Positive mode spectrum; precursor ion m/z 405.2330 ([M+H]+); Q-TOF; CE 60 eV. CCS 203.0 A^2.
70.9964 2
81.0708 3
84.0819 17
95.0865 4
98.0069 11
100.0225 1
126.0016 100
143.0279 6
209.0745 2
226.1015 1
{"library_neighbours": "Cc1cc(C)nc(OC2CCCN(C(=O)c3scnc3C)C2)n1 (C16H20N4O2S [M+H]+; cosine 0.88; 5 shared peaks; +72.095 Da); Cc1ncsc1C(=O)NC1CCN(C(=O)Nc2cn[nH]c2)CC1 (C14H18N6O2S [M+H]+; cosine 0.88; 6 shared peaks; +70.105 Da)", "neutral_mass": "404.2246", "candidate_formulas": "C18H31ClF2N6 (-2.4 ppm), C21H32N4O2S (+2.8 ppm), C15H35Cl2FN6O (+5.9 ppm), C16H32F4N4OS (+6.0 ppm), C20H36O6S (+6.1 ppm); 75 CHNOPSFCl formulas within 10 ppm", "formula": "C21H32N4O2S", "fragments": "126.0016 C5H4NOS+; 98.0069 C4H4NS+; 84.0819 C5H10N+", "groups": "amide, urea, piperidine, thiazole", "smiles": "Cc1ncsc1C(=O)NC1CCN(C(=O)NC2CCC3CCCCC3C2)CC1"}
